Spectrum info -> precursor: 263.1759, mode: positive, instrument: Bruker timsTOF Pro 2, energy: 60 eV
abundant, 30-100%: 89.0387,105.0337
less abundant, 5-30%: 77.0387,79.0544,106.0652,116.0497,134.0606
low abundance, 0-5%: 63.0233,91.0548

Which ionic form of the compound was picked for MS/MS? [M+H]+. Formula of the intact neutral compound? C15H22N2O2. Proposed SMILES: C1(COC)CCCN(C(=O)c2ccc(CN)cc2)C1.
